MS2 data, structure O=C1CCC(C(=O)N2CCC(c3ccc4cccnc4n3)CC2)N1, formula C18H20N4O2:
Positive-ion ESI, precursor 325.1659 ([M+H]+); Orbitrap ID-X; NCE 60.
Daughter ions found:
strong (>30%): 84.0442 [C4H6NO+] 132.0680 [C8H8N2+] 197.1074 [C13H13N2+] 214.1341 [C13H16N3+]
medium (5-30%): 56.0493 [C3H6N+] 131.0603 [C8H7N2+] 133.0758 [C8H9N2+] 169.0761 [C11H9N2+] 183.0917 [C12H11N2+] 212.1186 [C13H14N3+]
weak (<5%): 171.0918 [C11H11N2+] 195.0920 [C13H11N2+]
